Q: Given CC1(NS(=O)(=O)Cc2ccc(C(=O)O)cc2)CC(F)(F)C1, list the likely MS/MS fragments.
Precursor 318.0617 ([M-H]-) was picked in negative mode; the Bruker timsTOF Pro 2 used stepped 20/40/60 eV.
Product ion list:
s > 30 %: 278.049 [C13H12NO4S-]
m 5–30 %: 134.037 [C8H6O2-], 170.098, 214.088, 318.062 [C13H14F2NO4S-]
w ≤ 5 %: 80.051 [C5H6N-], 90.048 [C7H6-], 101.979, 121.029 [C7H5O2-], 184.026 [C5H8F2NO2S-]
CCS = 232.1
